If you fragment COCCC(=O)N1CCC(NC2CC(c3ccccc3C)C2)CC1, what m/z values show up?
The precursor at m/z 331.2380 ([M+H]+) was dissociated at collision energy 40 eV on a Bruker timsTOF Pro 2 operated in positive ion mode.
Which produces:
# | peak_mz | Abundance | Annotation
----- | ----- | ----- | -----
1 | 84.081 | 69 | C5H10N+
2 | 91.055 | 14 | C7H7+
3 | 105.071 | 46 | C8H9+
4 | 117.071 | 37 | C9H9+
5 | 130.078 | 40 | C10H10+
6 | 138.093 | 11 | C8H12NO+
7 | 143.086 | 13 | C11H11+
8 | 145.102 | 100 | C11H13+
Collision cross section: 179.4
